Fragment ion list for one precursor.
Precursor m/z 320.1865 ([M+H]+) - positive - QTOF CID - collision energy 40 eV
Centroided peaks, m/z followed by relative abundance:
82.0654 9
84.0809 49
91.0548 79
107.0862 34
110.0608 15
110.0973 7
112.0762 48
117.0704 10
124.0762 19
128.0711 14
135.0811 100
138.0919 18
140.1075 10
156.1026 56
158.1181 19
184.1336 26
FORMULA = C18H25NO4
SMILES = CCOC(=O)C1CCCN(C(=O)C(C)Oc2cccc(C)c2)C1
